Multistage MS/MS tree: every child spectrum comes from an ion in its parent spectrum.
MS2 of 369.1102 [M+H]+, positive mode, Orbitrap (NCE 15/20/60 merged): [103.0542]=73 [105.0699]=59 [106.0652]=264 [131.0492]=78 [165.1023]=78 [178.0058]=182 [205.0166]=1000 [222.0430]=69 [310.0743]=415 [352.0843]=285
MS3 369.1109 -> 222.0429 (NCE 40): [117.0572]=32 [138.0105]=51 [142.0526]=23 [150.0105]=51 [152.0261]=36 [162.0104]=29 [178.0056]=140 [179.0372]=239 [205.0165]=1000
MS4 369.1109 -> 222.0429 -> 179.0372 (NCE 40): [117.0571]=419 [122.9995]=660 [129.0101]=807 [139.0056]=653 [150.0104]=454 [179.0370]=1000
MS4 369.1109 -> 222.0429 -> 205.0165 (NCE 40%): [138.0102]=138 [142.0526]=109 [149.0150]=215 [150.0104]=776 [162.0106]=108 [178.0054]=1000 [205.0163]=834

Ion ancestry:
C19H18ClN4O2+ -(C9H9NO)-> C10H9ClN3O+ -(CHNO)-> C9H8ClN2+
C19H18ClN4O2+ -(C9H9NO)-> C10H9ClN3O+ -(H3N)-> C10H6ClN2O+
Which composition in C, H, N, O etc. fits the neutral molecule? C19H17ClN4O2. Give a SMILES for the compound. NC(=O)CC(NC(=O)c1cn[nH]c1-c1ccccc1Cl)c1ccccc1.
